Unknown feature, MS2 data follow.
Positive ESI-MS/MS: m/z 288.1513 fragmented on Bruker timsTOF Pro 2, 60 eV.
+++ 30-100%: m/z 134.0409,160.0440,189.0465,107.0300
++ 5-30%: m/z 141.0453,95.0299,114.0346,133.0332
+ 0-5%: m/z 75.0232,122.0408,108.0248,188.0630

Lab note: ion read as [M+H]+, so M = 288.1513 - 1.0073 = 287.1440 Da.
Against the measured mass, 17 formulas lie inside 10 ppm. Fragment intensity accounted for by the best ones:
C16H18FN3O +2.2 ppm, 84%
C9H15F2N9 +7.6 ppm, 72%
C11H21N5O2S +8.5 ppm, 58%
The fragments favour C16H18FN3O (+2.2 ppm; RDBE 9).
My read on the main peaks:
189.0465 C10H6FN2O+, loss of C6H13N
160.0440 C9H5FN2+, loss of C7H14NO
141.0453 C9H5N2+, loss of C7H14FNO
95.0299 C6H4F+, loss of C10H15N3O
75.0232 C6H3+, loss of C10H16FN3O
Possible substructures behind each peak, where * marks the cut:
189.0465 *C(=O)c1ccn(-c2cccc(F)c2)n1
160.0440 *c1ccn(-c2cccc(F)c2)n1
141.0453 *c1cccc(-n2ccc(*)n2)c1
95.0299 *c1cccc(F)c1
So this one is N-cyclobutyl-N-ethyl-1-(3-fluorophenyl)-1H-pyrazole-3-carboxamide, C16H18FN3O, with SMILES c1cc(C(=O)N(CC)C2CCC2)nn1-c1cccc(F)c1.
